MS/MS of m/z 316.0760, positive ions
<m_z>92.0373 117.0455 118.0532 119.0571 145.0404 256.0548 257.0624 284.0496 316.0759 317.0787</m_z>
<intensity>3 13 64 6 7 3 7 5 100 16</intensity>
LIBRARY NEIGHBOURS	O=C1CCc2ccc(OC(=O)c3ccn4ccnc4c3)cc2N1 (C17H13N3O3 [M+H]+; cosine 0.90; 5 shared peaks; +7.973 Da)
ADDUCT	[M+H]+
FORMULA	C15H13N3O3S
FRAGMENTS	284.0496 C14H10N3O2S+, 256.0548 C13H10N3OS+, 145.0404 C8H5N2O+, 118.0532 C7H6N2+, 117.0455 C7H5N2+
SMILES	COC(=O)c1sc(NC(=O)c2ccc3nccn3c2)cc1C
INSTRUMENT	Bruker timsTOF Pro 2
COLLISION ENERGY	20/40/60 eV combined
CCS	177.9
